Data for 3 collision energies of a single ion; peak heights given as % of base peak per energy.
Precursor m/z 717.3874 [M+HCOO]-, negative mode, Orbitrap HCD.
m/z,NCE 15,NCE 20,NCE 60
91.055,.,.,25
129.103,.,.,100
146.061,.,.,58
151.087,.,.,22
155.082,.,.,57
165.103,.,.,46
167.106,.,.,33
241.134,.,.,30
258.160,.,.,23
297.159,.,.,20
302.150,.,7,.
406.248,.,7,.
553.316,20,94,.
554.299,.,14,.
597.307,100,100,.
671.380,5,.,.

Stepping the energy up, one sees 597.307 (C35H41N4O5-) lose its lead to 129.103 (C6H13N2O-).
1. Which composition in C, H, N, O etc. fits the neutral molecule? C39H52N4O6
2. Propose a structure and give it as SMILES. CC(C)CC(NC(=O)C(Cc1ccccc1)CC(O)C(Cc1ccccc1)NC(=O)OC(C)(C)C)C(=O)NC(Cc1ccccc1)C(N)=O
